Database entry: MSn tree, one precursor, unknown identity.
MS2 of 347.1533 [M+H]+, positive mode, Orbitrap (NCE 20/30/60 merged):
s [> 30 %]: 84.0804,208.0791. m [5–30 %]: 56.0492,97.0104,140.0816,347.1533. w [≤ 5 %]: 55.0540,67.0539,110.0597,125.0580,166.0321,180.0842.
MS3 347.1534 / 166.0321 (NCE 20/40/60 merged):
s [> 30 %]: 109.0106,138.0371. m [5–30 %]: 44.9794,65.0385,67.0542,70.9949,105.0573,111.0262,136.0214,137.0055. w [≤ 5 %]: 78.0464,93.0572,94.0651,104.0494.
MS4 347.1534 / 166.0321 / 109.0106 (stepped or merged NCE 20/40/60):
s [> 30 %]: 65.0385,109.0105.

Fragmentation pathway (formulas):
C17H23N4O2S+, minus C9H15N3O gives C8H8NOS+, minus C2H3NO gives C6H5S+
Formula	C17H22N4O2S
Smiles	CN(C)c1nccnc1OC1CCCN(C(=O)Cc2cccs2)C1
